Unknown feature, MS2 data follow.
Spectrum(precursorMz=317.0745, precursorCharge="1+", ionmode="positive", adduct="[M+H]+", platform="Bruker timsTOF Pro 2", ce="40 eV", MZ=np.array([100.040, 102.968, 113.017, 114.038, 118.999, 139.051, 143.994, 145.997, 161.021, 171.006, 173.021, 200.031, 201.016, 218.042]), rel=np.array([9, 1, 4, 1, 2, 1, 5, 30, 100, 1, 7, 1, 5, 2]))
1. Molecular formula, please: C11H16N4O3S2
2. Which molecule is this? 2-acetamido-N-({[4-methyl-5-(methylsulfanyl)-1,3-thiazol-2-yl]carbamoyl}methyl)acetamide
3. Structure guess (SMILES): CSc1sc(NC(=O)CNC(=O)CNC(C)=O)nc1C
